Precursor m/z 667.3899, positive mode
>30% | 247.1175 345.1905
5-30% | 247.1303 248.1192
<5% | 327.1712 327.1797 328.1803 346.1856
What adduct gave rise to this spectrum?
[2M+Na]+
Elemental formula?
C16H26N4O3
Deduce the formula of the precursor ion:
C32H52N8NaO6+
Assign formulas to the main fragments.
345.1905 C16H26N4NaO3+, 327.1797 C16H24N4NaO2+
From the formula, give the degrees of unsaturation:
6
Instrument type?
Bruker timsTOF Pro 2
Energy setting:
60 eV
CCS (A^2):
249.1
